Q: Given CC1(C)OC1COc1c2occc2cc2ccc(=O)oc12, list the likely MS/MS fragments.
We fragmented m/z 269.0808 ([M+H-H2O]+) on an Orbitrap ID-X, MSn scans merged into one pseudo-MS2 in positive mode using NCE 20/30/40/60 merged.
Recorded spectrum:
63.0229	40
65.0384	10
67.0540	14
75.0228	23
89.0385	100
91.0541	15
115.0541	29
117.0333	8
129.0334	29
131.0491	6
145.0283	42
147.0439	38
157.0283	16
171.0441	25
173.0234	88
199.0389	19
201.0182	51
203.0339	59
227.0704	18
269.0810	48
